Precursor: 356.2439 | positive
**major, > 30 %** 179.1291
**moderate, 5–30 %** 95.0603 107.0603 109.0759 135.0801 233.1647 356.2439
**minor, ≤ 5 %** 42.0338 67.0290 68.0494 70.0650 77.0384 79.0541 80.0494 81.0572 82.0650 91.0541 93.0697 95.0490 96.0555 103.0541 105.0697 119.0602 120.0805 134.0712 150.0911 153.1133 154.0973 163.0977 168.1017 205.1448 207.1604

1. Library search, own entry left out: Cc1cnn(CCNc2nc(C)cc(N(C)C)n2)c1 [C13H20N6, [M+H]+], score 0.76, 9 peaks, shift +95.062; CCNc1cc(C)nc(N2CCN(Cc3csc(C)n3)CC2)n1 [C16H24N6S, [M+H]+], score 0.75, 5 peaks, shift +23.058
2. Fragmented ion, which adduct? [M+H]+
3. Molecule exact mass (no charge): 355.2372
4. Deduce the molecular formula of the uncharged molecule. C20H29N5O
5. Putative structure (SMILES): COc1ccc(CCN2CCN(c3nc(C)cc(N(C)C)n3)CC2)cc1
6. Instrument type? Orbitrap ID-X, MSn scans merged into one pseudo-MS2
7. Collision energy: stepped or merged NCE 20/30/40/60
